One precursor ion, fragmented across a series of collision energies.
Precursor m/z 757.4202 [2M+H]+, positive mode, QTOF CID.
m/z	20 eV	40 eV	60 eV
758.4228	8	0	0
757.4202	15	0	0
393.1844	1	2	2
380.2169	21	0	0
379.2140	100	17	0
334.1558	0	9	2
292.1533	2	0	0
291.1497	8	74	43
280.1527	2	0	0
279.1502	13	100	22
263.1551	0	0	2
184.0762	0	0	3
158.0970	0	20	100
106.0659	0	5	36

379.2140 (C22H27N4O2+) is most intense at low collision energy but is overtaken by 158.0970 (C11H12N+) at high collision energy.
FRAGMENTS: 379.2140 C22H27N4O2+, 291.1497 C19H19N2O+, 279.1502 C18H19N2O+, 158.0970 C11H12N+, 106.0659 C7H8N+
FORMULA: C22H26N4O2
SMILES: c1(CC(=O)Nc2ccc(CNC(=O)NCC)cc2)cn(CC)c2ccccc12
